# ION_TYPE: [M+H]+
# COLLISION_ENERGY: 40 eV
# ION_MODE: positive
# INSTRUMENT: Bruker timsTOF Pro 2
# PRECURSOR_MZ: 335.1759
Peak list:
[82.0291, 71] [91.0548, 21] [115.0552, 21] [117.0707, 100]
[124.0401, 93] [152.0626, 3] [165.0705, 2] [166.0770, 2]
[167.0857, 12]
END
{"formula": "C21H22N2O2", "smiles": "Cc1noc(C)c1C(=O)NCCC(c1ccccc1)c1ccccc1", "name": "N-(3,3-diphenylpropyl)-3,5-dimethyl-1,2-oxazole-4-carboxamide"}
